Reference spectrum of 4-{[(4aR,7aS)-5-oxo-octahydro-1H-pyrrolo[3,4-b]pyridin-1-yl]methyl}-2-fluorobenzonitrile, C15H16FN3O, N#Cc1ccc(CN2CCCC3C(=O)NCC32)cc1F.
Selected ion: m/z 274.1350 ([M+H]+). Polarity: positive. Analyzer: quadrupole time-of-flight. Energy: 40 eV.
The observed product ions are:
79.0545(3) = C6H7+, 81.0697(3) = C6H9+, 82.0288(5) = C4H4NO+, 84.0445(2) = C4H6NO+, 96.0446(5) = C5H6NO+, 96.0812(4) = C6H10N+, 107.0292(14) = C7H4F+, 110.0604(7) = C6H8NO+, 123.0916(9) = C7H11N2+, 124.0757(10) = C7H10NO+, 134.0404(100) = C8H5FN+, 229.1143(4) = C14H14FN2+
Ion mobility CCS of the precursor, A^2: 167.8
